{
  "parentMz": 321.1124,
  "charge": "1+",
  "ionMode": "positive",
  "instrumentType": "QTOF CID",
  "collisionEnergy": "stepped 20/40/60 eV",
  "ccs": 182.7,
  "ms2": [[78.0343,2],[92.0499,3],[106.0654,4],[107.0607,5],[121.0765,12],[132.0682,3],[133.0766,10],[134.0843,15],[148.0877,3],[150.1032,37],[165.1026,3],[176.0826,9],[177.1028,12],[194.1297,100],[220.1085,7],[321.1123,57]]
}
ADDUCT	[M+H]+
FORMULA	C15H17ClN4O2
SMILES	O=C(NCc1ccc(N2CCOCC2)nc1)c1cc(Cl)c[nH]1
